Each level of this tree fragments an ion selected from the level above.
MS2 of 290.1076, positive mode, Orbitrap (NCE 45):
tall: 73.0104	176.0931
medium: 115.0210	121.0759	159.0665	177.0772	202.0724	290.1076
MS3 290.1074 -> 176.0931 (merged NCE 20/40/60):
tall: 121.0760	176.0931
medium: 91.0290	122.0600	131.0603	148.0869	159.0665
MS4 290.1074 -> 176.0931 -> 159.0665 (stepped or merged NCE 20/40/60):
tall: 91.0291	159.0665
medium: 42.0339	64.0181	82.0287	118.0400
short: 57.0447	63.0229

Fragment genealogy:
C13H16N5OS+ -(C5H6OS)-> C8H10N5+ -(H3N)-> C8H7N4+
ADDUCT	[M+H]+
FORMULA	C13H15N5OS
SMILES	C(=O)(CC1CSC1)Nc1cc(-c2n[nH]c(C)n2)ccn1
